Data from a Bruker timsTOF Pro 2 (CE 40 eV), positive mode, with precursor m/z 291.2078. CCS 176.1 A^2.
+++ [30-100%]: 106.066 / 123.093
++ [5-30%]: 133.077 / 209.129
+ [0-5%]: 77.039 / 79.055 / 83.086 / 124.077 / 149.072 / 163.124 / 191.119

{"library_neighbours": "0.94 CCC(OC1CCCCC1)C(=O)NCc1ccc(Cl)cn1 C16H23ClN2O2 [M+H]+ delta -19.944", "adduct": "[M+H]+", "neutral_mass": "290.1994", "formula": "C17H26N2O2", "rdbe": "6", "name": "2-(cyclohexyloxy)-N-[(3-methylpyridin-2-yl)methyl]butanamide", "smiles": "CCC(OC1CCCCC1)C(=O)NCc1ncccc1C"}
